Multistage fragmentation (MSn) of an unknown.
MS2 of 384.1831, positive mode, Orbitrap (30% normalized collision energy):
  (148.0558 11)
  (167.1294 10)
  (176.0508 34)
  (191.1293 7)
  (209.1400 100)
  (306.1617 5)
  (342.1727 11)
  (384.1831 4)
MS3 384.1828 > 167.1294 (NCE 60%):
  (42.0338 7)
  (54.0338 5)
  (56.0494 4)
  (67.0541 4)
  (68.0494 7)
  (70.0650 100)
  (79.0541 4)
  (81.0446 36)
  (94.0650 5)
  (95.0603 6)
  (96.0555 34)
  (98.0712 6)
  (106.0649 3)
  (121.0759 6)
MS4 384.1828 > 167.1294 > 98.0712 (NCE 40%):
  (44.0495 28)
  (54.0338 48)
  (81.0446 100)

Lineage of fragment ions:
C20H23FN5O2+ -(C12H8FNO2)-> C8H15N4+ -(C4H7N)-> C4H8N3+
{"adduct": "[M+H]+", "formula": "C20H22FN5O2", "smiles": "CC(=O)Nc1cn[nH]c1C1CCCN(C(=O)Cc2c[nH]c3cc(F)ccc23)C1"}
